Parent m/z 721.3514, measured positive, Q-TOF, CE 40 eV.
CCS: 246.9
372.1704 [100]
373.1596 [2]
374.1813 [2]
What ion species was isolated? [2M+Na]+
Monoisotopic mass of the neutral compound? 349.1802
Based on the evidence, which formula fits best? C18H24FN3O3
